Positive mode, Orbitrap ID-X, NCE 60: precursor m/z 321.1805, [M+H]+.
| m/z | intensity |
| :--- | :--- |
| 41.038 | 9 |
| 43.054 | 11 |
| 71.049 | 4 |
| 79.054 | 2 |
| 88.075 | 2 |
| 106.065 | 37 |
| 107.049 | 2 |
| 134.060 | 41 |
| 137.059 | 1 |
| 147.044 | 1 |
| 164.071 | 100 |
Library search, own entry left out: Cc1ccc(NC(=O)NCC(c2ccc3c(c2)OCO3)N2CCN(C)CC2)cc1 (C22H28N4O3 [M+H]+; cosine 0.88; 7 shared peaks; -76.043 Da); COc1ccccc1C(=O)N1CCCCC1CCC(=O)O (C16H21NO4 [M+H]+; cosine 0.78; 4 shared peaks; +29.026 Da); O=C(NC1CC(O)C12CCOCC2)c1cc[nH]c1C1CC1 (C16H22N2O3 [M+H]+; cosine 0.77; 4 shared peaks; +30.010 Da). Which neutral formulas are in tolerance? C17H24N2O4 (-1.2 ppm), C11H25N6O3P (+2.0 ppm), C8H23F3N8S (+4.3 ppm), C14H25FN2O5 (-4.8 ppm); 14 CHNOPSFCl formulas within 5 ppm. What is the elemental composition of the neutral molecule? C17H24N2O4. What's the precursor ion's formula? C17H25N2O4+. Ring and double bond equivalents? 7. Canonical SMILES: CC(C)C(=O)NCC(c1ccc2c(c1)OCO2)N1CCOCC1.
